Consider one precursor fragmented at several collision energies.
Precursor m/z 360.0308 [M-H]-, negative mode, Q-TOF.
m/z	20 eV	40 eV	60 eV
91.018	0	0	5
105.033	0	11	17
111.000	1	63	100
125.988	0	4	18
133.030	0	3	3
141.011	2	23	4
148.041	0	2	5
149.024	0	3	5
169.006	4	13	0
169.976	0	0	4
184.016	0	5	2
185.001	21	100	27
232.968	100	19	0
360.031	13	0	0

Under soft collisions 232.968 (C8H6ClO4S-) leads; under hard collisions 111.000 (C6H4Cl-) leads.
1. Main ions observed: 232.968 C8H6ClO4S-, 169.006 C8H6ClO2-, 141.011 C7H6ClO-, 111.000 C6H4Cl-, 105.033 C7H5O-
2. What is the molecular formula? C14H16ClNO6S
3. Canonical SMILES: COC(=O)c1ccc(S(=O)(=O)N2CCCC2(C)C(=O)O)cc1Cl
